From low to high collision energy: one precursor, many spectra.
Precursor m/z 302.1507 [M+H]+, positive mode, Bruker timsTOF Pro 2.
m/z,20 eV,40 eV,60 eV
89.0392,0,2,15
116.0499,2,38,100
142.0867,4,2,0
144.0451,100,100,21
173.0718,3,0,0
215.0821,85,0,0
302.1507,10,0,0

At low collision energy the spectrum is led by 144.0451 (C9H6NO+); at high energy, 116.0499 (C8H6N+) takes over.
formula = C16H19N3O3
smiles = O=C(NCCC(=O)N1CCOCC1)c1cccc2[nH]ccc12
